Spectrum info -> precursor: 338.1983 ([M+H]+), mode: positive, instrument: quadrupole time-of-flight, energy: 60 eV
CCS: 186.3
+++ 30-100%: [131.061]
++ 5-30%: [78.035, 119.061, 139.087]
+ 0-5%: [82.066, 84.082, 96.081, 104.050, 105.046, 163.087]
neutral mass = 337.1903
fragments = 139.087 C7H11N2O+; 131.061 C8H7N2+; 119.061 C7H7N2+
diagnostic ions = 84.082 = tetrahydropyridinium (piperidine type)
formula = C19H23N5O
rdbe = 11
smiles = c1ccn2c(CN3CCCCC3c3nnc(C4CCC4)o3)cnc2c1
name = 2-(5-cyclobutyl-1,3,4-oxadiazol-2-yl)-1-({imidazo[1,2-a]pyridin-3-yl}methyl)piperidine
